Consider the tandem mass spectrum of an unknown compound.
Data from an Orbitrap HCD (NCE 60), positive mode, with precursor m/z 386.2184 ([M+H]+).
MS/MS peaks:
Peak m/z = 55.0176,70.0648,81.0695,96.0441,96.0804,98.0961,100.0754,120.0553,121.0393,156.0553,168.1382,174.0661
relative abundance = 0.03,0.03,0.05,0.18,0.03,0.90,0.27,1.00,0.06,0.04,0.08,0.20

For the [M+H]+ case the neutral comes to 386.2184 - 1.0073 = 385.2111 Da.
The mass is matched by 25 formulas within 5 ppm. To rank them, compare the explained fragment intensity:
C20H27N5O3 -0.7 ppm, 100%
C14H28N9O2P +2.0 ppm, 99%
C15H28ClN9O +1.5 ppm, 92%
Fragment-based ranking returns C20H27N5O3; error = -0.7 ppm, RDBE = 10.
Fragment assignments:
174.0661 C9H8N3O+, loss of C11H20N2O2
168.1382 C10H18NO+, loss of C10H10N4O2
156.0553 C9H6N3+, loss of C11H22N2O3
120.0553 C6H6N3+, loss of C14H22N2O3
100.0754 C5H10NO+, loss of C15H18N4O2; methylene-morpholinium
98.0961 C6H12N+, loss of C14H16N4O3
96.0441 C5H6NO+, loss of C15H22N4O2
81.0695 C6H9+, loss of C14H19N5O3
55.0176 C3H3O+, loss of C17H25N5O2
So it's O=C(CCc1nc(-c2ccccn2)no1)N1CCC(CN2CCOCC2)CC1, which fits C20H27N5O3.
